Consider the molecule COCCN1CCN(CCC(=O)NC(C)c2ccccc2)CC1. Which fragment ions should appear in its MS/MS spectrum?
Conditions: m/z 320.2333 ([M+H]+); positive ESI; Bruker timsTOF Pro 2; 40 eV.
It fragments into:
strong (>30%): 98.0842 [C5H10N2+] 157.1342 [C8H17N2O+]
medium (5-30%): 70.0655 [C4H8N+] 97.0765 [C5H9N2+] 105.0702 [C8H9+] 114.0919 [C6H12NO+] 125.1079 [C7H13N2+] 142.1106 [C7H14N2O+]
weak (<5%): 82.0655 [C5H8N+] 83.0607 [C4H7N2+] 100.0762 [C5H10NO+] 112.1002 [C6H12N2+]
